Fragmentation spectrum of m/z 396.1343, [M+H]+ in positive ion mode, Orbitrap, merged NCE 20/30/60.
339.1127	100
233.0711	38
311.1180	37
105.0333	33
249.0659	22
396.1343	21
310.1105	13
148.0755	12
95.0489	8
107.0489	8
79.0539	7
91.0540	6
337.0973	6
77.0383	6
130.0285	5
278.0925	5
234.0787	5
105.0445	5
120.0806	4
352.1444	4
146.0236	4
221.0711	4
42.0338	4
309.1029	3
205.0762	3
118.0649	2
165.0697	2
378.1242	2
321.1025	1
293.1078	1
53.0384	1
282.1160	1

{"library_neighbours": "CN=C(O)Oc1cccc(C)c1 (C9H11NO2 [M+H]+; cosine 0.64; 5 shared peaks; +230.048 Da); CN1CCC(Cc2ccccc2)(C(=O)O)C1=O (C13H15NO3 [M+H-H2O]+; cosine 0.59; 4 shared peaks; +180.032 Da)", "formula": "C24H17N3O3", "rdbe": "18", "class": "Pyrimidodiazepines", "smiles": "CN1C(=O)c2ccccc2-n2c(nc3ccccc3c2=O)C12OC2c1ccccc1"}
